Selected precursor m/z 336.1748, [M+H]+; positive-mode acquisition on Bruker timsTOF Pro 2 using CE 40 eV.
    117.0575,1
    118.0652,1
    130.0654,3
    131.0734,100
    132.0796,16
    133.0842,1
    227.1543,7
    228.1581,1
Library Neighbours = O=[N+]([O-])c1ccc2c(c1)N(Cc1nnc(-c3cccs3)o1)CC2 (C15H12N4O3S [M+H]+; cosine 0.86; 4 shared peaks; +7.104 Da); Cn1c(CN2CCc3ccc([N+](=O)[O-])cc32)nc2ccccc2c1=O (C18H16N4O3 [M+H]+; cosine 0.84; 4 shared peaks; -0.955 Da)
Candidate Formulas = C15H19F2N7 (+1.6 ppm), C17H25N3O2S (+2.3 ppm), C19H26ClNO2 (+6.9 ppm), C14H27Cl2N5 (+9.5 ppm); 37 CHNOPSFCl formulas within 10 ppm
Formula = C17H25N3O2S
Fragments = 227.1543 C15H19N2+; 131.0734 C9H9N+
Rdbe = 7
Groups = aniline nitrogen; nitrile; sulfonamide; benzene ring
Smiles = CC(C)(CCC#N)CN1CCc2ccc(S(=O)(=O)NCC)cc21
